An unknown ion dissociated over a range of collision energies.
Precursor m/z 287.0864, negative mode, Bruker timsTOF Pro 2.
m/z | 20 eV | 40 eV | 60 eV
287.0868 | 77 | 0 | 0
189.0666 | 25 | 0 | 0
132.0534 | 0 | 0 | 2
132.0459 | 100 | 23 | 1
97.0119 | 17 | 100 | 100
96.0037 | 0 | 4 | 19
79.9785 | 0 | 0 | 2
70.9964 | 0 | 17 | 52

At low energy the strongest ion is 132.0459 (C8H6NO-), but at high energy 97.0119 (C5H5S-) outgrows it.
ADDUCT: [M-H]-
FORMULA: C15H16N2O2S
SMILES: CNC(=O)Cc1ccc(NC(=O)c2sccc2C)cc1
